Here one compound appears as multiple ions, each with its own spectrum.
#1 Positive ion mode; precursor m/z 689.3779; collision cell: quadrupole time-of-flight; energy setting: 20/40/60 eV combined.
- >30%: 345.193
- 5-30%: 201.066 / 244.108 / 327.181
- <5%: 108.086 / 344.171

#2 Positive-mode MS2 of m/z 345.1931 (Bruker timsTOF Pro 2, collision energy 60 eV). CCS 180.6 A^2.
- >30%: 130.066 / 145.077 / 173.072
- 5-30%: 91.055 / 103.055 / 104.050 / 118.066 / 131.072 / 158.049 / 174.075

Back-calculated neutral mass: 344.1853 from 689.3779 as [2M+H]+; 344.1858 from 345.1931 as [M+H]+.
1. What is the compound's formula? C18H24N4O3
2. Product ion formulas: from the [M+H]+ precursor, 173.072 C10H9N2O+; 145.077 C9H9N2+; 130.066 C9H8N+; 118.066 C8H8N+; 104.050 C7H6N+
3. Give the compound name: 1-{3-[4-(2-hydroxypropyl)piperazine-1-carbonyl]phenyl}-5-methyl-2,3-dihydro-1H-imidazol-2-one
4. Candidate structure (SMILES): Cc1c[nH]c(=O)n1-c1cccc(C(=O)N2CCN(CC(C)O)CC2)c1
